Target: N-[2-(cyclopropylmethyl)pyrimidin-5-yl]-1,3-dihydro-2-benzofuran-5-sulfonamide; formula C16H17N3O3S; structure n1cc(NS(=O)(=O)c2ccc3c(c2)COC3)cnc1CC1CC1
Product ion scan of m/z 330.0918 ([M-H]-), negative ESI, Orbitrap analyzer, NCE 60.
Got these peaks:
183.0114 100
148.0874 81
155.0165 23
107.0489 17
236.1188 12
180.9956 9
63.9620 9
135.0444 6
328.0748 5
330.0916 5
